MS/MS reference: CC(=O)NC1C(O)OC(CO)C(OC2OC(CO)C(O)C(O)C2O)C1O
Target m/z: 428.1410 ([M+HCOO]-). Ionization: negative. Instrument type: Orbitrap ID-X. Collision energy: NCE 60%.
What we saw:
44.9977(0.027) <CHO2->;
59.0132(1.000) <C2H3O2->;
71.0133(0.531) <C3H3O2->;
73.0289(0.030) <C3H5O2->;
83.0132(0.022) <C4H3O2->;
85.0289(0.062) <C4H5O2->;
87.0081(0.060) <C3H3O3->;
89.0238(0.473) <C3H5O3->;
95.0132(0.036) <C5H3O2->;
101.0238(0.249) <C4H5O3->;
113.0238(0.175) <C5H5O3->;
119.0343(0.034) <C4H7O4->;
131.0343(0.086) <C5H7O4->;
161.0447(0.024) <C6H9O5->;
221.0658(0.023) <C8H13O7->
